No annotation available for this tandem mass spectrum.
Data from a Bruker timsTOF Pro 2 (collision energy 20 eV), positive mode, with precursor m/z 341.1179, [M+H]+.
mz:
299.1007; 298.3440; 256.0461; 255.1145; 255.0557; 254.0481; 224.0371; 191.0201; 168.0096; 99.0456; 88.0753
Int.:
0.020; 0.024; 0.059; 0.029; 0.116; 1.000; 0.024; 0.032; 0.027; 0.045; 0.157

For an [M+H]+ ion, the uncharged species has mass 341.1179 - 1.0073 = 340.1106 Da.
Taking C15H20N2O5S from the 81 candidates at 10 ppm (+3.9 ppm error, RDBE 7).
Assigned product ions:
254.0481 C11H12NO4S+, loss of morpholine (C4H9NO)
99.0456 C5H7O2+, loss of C10H14N2O3S
88.0753 C4H10NO+, loss of C11H11NO4S
The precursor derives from N-[2-(morpholine-4-sulfonyl)phenyl]oxolane-3-carboxamide (C15H20N2O5S), SMILES O=C(Nc1ccccc1S(=O)(=O)N1CCOCC1)C1CCOC1.
Record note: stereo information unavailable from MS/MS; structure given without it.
